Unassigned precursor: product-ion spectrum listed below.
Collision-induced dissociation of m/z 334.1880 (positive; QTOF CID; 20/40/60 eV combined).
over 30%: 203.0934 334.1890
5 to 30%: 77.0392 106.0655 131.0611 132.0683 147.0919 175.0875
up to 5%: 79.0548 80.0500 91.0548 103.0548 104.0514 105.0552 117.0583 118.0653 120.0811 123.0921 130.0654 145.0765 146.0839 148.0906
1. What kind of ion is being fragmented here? [M+H]+
2. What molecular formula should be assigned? C16H23N5O3
3. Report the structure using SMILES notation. C1COCC(NC(=O)c2cc(-c3c(C)nn(C)c3C)n[nH]2)C1OC
4. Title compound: rac-N-[(3R,4R)-4-methoxyoxan-3-yl]-1',3',5'-trimethyl-1H,1'H-[3,4'-bipyrazole]-5-carboxamide
